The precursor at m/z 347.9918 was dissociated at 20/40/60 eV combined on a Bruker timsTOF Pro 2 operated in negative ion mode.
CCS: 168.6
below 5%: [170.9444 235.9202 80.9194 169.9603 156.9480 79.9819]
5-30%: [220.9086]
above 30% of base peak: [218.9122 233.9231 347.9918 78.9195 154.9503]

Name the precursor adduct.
[M-H]-
Composition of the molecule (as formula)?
C12H16BrNO4S
Compound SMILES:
CCC(C)C(NS(=O)(=O)c1ccc(Br)cc1)C(=O)O
